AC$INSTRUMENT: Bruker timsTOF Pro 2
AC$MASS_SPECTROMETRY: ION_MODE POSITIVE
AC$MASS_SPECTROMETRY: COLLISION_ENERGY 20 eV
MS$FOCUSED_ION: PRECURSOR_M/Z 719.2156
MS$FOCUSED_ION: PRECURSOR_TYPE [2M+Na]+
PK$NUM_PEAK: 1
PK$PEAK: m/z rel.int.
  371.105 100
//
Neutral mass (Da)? 348.1144. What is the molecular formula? C17H20N2O4S.
